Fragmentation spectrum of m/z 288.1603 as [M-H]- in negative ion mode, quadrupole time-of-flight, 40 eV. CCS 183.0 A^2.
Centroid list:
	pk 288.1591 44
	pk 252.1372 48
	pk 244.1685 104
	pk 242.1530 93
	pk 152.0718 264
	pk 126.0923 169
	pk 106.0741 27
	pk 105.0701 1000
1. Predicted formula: C17H23NO3
2. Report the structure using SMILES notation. c1ccc(CCNC(=O)C2CCCC(C(=O)O)C2)c(C)c1
